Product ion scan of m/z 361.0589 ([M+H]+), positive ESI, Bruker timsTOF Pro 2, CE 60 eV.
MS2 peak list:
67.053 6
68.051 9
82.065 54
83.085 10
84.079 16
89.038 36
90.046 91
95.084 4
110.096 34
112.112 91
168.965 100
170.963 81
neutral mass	360.0507
precursor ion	C14H22BrN2O2S+
fragments	168.965 C7H6Br+, 112.112 C7H14N+, 90.046 C7H6+
diagnostic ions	84.079 = tetrahydropyridinium (piperidine type)
formula	C14H21BrN2O2S
rdbe	5
groups	secondary amine, sulfonamide, benzene ring, piperidine, aryl bromide
smiles	O=S(=O)(NCCC1CCCNC1)c1cccc(Br)c1C
name	3-bromo-2-methyl-N-[2-(piperidin-3-yl)ethyl]benzene-1-sulfonamide
